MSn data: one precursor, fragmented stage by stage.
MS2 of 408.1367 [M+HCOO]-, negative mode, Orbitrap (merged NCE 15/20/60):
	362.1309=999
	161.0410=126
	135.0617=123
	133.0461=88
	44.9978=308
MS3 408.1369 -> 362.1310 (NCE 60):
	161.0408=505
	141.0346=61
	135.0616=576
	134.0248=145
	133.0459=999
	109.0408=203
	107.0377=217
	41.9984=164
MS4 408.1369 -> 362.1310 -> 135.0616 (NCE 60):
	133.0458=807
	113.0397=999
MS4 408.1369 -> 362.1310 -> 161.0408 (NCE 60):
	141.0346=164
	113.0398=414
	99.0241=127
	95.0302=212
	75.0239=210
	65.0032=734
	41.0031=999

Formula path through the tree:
C22H19FN3O4- -(CH2O2)-> C21H17FN3O2- -(C12H9N3O2)-> C9H8F-
C22H19FN3O4- -(CH2O2)-> C21H17FN3O2- -(C11H11N3O)-> C10H6FO-
Question: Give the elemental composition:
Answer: C21H18FN3O2
Question: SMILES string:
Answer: Cc1ccnc(Oc2ccc(NC(=O)C3CC3c3ccc(F)cc3)cc2)n1
